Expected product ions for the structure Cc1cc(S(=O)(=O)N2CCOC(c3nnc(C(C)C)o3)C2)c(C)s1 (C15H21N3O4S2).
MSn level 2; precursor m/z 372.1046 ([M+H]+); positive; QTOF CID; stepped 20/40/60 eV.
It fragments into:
30-100% at m/z 111.0269 [C6H7S+]	174.9889 [C6H7O2S2+]	372.1058 [C15H22N3O4S2+].
5-30% at m/z 67.0549	77.0390	78.0465	113.0714 [C5H9N2O+]	127.0218	139.0872 [C7H11N2O+]	180.1137 [C9H14N3O+]	260.0647.
0-5% at m/z 166.0979 [C8H12N3O+]	176.9852	196.1088 [C9H14N3O2+].
